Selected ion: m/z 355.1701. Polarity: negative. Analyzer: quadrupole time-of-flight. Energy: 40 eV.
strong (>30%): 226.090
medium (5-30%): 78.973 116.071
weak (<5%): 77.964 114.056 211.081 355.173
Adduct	[M-H]-
Formula	C17H28N2O4S
Smiles	Cc1c(C)c(C)c(S(=O)(=O)NCCC(=O)NCCCO)c(C)c1C
